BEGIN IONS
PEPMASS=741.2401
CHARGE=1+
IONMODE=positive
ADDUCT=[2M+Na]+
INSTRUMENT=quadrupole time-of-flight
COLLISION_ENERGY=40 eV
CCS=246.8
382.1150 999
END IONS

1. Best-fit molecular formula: C19H16F3N3O
